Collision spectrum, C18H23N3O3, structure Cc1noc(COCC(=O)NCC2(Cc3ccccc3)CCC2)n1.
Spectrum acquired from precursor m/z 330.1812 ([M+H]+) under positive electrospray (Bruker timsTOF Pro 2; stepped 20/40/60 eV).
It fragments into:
[69.046: 0.027 = C3H5N2+ | 79.055: 0.027 = C6H7+ | 81.070: 0.085 = C6H9+ | 91.055: 1.000 = C7H7+ | 97.040: 0.166 = C4H5N2O+ | 115.054: 0.038 = C9H7+ | 117.070: 0.109 = C9H9+ | 127.051: 0.347 = C5H7N2O2+ | 155.046: 0.319 = C6H7N2O3+ | 159.117: 0.050 = C12H15+ | 172.072: 0.187 = C6H10N3O3+ | 330.182: 0.418 = C18H24N3O3+]
CCS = 179.1
